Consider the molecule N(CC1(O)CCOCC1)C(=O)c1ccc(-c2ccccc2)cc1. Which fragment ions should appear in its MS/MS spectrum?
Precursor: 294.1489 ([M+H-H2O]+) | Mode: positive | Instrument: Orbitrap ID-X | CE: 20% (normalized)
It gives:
WEAK (below 5%): [98.060 [C5H8NO+]]
MEDIUM (5-30%): [96.081 [C6H10N+], 198.091 [C13H12NO+], 264.138 [C18H18NO+]]
STRONG (above 30% of base peak): [97.065 [C6H9O+], 181.065 [C13H9O+], 294.149 [C19H20NO2+]]
